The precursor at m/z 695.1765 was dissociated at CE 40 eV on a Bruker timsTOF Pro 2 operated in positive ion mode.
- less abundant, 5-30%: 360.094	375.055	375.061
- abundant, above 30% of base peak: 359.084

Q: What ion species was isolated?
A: [2M+Na]+
Q: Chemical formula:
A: C16H17FN2O3S
Q: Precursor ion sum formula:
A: C32H34F2N4NaO6S2+
